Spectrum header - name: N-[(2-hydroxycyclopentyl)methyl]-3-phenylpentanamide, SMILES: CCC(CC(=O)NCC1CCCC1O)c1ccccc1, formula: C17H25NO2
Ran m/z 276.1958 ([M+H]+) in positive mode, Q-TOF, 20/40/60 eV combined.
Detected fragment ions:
peakList = [(91.055, 100, "C7H7+"), (258.186, 61, "C17H24NO+"), (98.097, 47, "C6H12N+"), (119.086, 37, "C9H11+"), (116.108, 13, "C6H14NO+"), (161.097, 13, "C11H13O+"), (81.071, 13, "C6H9+"), (276.197, 8, "C17H26NO2+"), (79.055, 4, "C6H7+"), (190.123, 2, "C12H16NO+")]
